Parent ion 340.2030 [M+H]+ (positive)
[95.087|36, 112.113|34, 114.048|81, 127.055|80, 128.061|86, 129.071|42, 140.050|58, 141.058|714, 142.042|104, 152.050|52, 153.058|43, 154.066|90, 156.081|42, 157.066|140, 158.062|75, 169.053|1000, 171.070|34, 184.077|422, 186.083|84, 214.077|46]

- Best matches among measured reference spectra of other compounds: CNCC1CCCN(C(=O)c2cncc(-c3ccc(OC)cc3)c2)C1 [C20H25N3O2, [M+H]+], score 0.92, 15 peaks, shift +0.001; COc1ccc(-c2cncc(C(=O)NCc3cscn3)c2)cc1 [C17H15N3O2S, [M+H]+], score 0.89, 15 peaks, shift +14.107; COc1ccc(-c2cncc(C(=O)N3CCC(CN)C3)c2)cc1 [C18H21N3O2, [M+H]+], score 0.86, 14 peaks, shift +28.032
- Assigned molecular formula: C20H25N3O2
- Neutral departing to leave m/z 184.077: C8H16N2O
- What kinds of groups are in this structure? amide, methoxy, primary amine, benzene ring, pyridine, piperidine
- Any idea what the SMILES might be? COc1ccc(-c2cncc(C(=O)N3CCCC(C)C3CN)c2)cc1
- Which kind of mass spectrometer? Bruker timsTOF Pro 2
- CE: 60 eV
- Collision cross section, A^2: 195.8
